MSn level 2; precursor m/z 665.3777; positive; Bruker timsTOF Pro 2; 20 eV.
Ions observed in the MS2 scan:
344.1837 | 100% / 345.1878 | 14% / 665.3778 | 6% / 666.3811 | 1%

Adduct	[2M+Na]+
Neutral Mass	321.1940
Formula	C18H27NO4
Precursor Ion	C36H54N2NaO8+
Fragments	344.1837 C18H27NNaO4+
